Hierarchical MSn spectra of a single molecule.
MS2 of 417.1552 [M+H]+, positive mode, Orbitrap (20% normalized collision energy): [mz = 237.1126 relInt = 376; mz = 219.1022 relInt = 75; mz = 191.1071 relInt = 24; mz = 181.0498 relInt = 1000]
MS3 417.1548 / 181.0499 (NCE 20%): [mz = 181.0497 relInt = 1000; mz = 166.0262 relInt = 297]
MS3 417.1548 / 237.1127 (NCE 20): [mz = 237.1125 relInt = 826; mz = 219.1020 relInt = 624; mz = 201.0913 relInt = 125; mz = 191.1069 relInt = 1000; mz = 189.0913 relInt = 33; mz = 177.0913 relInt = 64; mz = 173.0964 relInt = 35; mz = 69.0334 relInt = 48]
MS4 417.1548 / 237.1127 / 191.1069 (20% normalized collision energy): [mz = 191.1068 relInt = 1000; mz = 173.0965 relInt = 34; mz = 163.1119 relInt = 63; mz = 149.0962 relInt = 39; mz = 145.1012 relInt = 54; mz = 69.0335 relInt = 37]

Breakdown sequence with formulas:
C22H25O8+, minus C13H16O4 gives C9H9O4+
C22H25O8+, minus C9H8O4 gives C13H17O4+, minus CH2O2 gives C12H15O2+
Question: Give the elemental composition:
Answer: C22H24O8
Question: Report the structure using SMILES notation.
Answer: CC=CC1=CC2=C(CO1)C(=O)C(C)(O)C(OC(=O)c1c(O)cc(OC)c(O)c1C)C2
